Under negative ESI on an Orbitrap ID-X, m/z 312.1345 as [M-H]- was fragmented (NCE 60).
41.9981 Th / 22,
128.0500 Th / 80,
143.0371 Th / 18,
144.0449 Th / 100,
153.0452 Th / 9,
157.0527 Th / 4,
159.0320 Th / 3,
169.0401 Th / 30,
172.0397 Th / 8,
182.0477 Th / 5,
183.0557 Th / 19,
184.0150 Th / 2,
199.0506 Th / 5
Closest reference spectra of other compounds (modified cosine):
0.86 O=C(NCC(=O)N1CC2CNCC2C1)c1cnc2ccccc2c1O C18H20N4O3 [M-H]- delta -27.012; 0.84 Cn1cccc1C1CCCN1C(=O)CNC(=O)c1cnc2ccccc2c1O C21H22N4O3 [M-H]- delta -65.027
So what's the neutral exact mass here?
313.1426
Write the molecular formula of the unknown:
C17H19N3O3
Best-matching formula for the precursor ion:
C17H18N3O3-
Main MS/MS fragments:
183.0557 C11H7N2O-, 172.0397 C10H6NO2-, 169.0401 C10H5N2O-, 153.0452 C10H5N2-, 144.0449 C9H6NO-, 143.0371 C9H5NO-, 128.0500 C9H6N-, 41.9981 CNO-
Mass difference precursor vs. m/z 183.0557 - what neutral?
C6H11NO2
Unsaturation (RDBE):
10
Q: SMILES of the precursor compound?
CC1CCN(C(=O)CNC(=O)c2c[nH]c3ccccc3c2=O)C1
